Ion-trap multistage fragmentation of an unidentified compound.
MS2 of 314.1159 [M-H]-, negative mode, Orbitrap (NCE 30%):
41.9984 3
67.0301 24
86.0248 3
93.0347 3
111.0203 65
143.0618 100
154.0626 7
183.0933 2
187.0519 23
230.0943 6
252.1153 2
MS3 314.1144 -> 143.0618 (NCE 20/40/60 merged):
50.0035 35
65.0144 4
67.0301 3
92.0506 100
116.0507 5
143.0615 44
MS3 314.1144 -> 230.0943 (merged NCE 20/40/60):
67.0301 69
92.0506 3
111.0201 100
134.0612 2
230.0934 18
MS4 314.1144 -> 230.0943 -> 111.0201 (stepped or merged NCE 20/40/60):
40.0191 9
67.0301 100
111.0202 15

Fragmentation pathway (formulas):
C16H16N3O4- -(C7H9NO4)-> C9H7N2-
C16H16N3O4- -(C4H4O2)-> C12H12N3O2-
Which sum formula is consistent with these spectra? C16H17N3O4
Please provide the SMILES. O=C(O)CC1CN(C(=O)c2cncn2-c2ccccc2)CCO1
